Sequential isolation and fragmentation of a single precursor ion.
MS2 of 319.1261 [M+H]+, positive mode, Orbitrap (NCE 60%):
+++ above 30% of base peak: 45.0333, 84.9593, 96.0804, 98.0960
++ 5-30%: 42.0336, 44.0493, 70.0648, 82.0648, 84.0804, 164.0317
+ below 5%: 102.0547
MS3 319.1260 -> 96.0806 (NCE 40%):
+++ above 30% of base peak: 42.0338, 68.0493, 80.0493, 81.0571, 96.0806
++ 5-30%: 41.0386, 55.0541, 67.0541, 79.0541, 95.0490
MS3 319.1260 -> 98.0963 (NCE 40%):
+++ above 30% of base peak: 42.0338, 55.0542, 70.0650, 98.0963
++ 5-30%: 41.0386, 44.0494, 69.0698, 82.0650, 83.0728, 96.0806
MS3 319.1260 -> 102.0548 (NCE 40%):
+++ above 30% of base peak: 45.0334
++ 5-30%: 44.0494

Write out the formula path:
C14H18F3N2O3+ -(C8H8F3NO3)-> C6H10N+
C14H18F3N2O3+ -(C8H6F3NO3)-> C6H12N+
C14H18F3N2O3+ -(C10H10F3NO)-> C4H8NO2+
Which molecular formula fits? C14H17F3N2O3. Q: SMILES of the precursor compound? COCC(=O)N1CCC(COc2cccc(C(F)(F)F)n2)C1.
